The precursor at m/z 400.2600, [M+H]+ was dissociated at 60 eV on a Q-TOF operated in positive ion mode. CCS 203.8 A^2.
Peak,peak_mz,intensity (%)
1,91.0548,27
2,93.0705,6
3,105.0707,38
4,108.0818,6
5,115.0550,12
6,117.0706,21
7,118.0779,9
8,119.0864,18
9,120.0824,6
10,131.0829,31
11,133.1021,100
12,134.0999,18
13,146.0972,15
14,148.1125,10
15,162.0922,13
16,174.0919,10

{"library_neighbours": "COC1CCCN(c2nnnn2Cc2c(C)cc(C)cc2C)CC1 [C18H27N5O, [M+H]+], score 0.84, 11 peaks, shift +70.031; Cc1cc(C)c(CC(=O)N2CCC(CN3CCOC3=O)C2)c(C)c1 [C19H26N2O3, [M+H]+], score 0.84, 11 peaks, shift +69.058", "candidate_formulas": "C18H36F3N3OS (-1.0 ppm), C23H33N3O3 (+1.3 ppm), C15H34FN5O6 (+8.5 ppm); 45 CHNOPSFCl formulas within 10 ppm", "formula": "C23H33N3O3", "diagnostic_ions": "91.0548 = benzyl/tropylium", "groups": "amide; secondary amine; benzene ring; piperidine", "smiles": "CC(=O)NCC12CC(C(=O)NC(C)c3cc(C)cc(C)c3)(C1)C1(CCNCC1)O2"}
